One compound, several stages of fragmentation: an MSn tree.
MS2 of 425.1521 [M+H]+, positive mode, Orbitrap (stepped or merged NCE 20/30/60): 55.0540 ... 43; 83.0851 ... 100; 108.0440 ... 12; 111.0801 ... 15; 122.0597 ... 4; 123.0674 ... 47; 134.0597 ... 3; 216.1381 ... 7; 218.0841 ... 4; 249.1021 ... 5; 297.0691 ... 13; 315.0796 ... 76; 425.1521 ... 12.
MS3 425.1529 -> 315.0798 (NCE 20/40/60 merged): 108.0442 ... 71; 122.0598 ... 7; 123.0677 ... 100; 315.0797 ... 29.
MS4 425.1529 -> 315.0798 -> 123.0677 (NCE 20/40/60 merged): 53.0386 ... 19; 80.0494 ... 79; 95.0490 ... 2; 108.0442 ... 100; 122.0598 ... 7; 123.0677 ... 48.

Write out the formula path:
C23H25N2O4S+ -(C7H10O)-> C16H15N2O3S+ -(C9H6NO2S)-> C7H9NO+
Identify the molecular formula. C23H24N2O4S. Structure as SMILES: COc1ccc(N(C(=O)C2CCCCC2)S(=O)(=O)c2cccc3cccnc23)cc1.
